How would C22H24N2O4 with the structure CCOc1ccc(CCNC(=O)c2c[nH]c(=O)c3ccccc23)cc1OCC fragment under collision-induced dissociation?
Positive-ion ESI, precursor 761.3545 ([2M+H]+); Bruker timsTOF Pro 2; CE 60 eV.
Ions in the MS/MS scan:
strong (>30%): 193.1229 172.0401
medium (5-30%): 210.1498 165.0922
weak (<5%): 137.0611
Ion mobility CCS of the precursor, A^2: 257.3
